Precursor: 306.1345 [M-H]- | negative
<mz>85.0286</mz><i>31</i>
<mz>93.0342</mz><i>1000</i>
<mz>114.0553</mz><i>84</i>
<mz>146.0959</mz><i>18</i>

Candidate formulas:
C16H21NO5 (-0.6 ppm), C12H17F4N5 (-0.8 ppm), C11H22ClN5O3 (+2.1 ppm), C11H22ClF4N3 (-6.7 ppm); 24 CHNOPSFCl formulas within 10 ppm
Which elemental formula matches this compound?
C16H21NO5
What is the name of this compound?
1-(3-hydroxy-3-methyl-2-phenoxybutanoyl)-3-methylazetidine-3-carboxylic acid
Top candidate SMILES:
CC1(C(=O)O)CN(C(=O)C(Oc2ccccc2)C(C)(C)O)C1
Instrument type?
Bruker timsTOF Pro 2
Which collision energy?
60 eV
CCS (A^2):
183.8
